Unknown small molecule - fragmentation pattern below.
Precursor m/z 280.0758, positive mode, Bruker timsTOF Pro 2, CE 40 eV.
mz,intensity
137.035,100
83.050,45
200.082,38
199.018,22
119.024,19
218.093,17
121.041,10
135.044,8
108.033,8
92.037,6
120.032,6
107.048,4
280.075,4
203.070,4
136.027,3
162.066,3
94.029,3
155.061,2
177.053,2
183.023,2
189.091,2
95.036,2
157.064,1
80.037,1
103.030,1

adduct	[M+H]+
neutral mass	279.0678
precursor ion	C12H14N3O3S+
fragments	200.082 C11H10N3O+; 121.041 C6H5N2O+; 108.033 C5H4N2O+; 92.037 C5H4N2+
formula	C12H13N3O3S
rdbe	8
groups	pyridine
name	2-methanesulfonyl-4-[5-(2-methylcyclopropyl)-1,2,4-oxadiazol-3-yl]pyridine
smiles	CC1CC1c1nc(-c2ccnc(S(C)(=O)=O)c2)no1
